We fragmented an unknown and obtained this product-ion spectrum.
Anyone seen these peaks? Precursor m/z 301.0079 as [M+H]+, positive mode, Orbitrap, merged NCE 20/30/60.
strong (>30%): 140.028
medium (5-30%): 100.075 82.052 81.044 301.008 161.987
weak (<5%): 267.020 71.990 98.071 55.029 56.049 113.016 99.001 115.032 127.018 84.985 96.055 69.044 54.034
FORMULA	C11H10Cl2N4S
SMILES	c1(Cl)ccc(Cl)cc1NC1Nc2cc(C)nn2S1
